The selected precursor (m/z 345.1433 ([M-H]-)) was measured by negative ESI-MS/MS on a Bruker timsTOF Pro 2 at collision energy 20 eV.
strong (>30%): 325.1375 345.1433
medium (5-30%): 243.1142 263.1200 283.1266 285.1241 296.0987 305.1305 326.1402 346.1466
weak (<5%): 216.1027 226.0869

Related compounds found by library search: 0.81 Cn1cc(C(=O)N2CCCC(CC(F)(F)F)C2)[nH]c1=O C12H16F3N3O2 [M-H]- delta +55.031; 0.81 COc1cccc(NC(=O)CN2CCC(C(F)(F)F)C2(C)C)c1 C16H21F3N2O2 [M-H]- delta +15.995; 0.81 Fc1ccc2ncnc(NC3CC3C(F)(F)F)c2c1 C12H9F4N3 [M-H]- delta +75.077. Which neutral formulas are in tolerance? C16H21F3N2O3 (+0.4 ppm), C11H27FN4O3S2 (-0.8 ppm), C14H18N8O3 (+1.1 ppm), C13H22F4N2O4 (-2.9 ppm), C11H28Cl2N6S (+9.4 ppm); 65 CHNOPSFCl formulas within 10 ppm. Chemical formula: C16H21F3N2O3. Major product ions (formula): 325.1375 C16H19F2N2O3-; 305.1305 C16H18FN2O3-; 243.1142 C14H15N2O2-. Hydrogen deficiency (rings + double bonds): 6. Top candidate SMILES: CCCc1occc1C(=O)N1CC(NC(C)=O)CCC1C(F)(F)F. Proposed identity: N-[1-(2-propylfuran-3-carbonyl)-6-(trifluoromethyl)piperidin-3-yl]acetamide.
